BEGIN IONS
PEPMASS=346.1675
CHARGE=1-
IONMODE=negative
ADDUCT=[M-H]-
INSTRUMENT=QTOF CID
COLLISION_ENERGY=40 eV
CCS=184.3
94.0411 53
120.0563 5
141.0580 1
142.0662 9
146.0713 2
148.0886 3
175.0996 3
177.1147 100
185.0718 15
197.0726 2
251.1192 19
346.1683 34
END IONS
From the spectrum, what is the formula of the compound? C20H21N5O
Label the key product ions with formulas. 251.1192 C16H15N2O-; 185.0718 C11H9N2O-; 177.1147 C9H13N4-; 142.0662 C10H8N-; 94.0411 C4H4N3-
Output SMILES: O=C(c1ccc(-c2ccccc2)[nH]1)N1CCC(Nc2cccnn2)CC1
